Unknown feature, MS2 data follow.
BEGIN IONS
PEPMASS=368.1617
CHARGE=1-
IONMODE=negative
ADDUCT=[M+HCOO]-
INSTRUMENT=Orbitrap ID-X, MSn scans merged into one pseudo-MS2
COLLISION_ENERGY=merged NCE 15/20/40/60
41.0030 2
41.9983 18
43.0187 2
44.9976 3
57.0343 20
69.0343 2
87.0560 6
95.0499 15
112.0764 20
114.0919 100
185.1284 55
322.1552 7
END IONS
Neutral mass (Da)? 323.1645. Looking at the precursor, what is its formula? C17H23FN3O5-. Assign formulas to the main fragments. 185.1284 C9H17N2O2-, 114.0919 C6H12NO-, 112.0764 C6H10NO-, 57.0343 C3H5O-, 41.9983 CNO-. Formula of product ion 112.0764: C6H10NO-. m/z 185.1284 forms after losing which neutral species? C8H6FNO3. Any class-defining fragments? 41.9983 = cyanate. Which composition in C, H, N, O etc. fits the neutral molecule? C16H22FN3O3. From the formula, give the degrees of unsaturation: 7. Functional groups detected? urea, carbamate, benzene ring, aryl fluoride. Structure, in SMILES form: CCNC(=O)NC1CCCC(OC(=O)Nc2ccc(F)cc2)C1.
